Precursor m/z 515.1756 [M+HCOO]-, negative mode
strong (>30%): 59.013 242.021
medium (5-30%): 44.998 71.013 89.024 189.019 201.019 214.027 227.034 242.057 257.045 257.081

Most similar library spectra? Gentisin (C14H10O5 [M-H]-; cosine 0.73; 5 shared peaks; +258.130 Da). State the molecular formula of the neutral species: C22H30O11. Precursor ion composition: C23H31O13-. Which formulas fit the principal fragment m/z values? 257.081 C15H13O4-; 71.013 C3H3O2-; 59.013 C2H3O2-. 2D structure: COc1cc2oc(=O)ccc2c(OC)c1CC(O)C(C)(C)OC1OC(CO)C(O)C(O)C1O. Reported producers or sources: Toddalia asiatica. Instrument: Orbitrap ID-X. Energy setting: NCE 60.
